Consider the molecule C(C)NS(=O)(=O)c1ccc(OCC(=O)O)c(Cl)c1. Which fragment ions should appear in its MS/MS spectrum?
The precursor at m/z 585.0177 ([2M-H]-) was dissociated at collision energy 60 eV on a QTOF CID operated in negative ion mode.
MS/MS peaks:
126.996:18 189.952:3 234.000:100
CCS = 213.8
